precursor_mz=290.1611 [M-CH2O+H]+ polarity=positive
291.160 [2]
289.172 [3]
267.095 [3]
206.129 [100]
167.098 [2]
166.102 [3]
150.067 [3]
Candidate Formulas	C15H21N5O3 (-0.2 ppm), C10H24F3N5OS (-3.1 ppm), C10H21F4N5O2 (+3.9 ppm), C15H26FNO3S (+8.3 ppm); 20 CHNOPSFCl formulas within 10 ppm
Formula	C15H21N5O3
Precursor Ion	C14H20N5O2+
Smiles	CCc1cc(O)nc(CN2CC(OC)CC2c2nc(C)no2)n1
Instrument	Bruker timsTOF Pro 2
Collision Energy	20 eV
Ccs	164.6
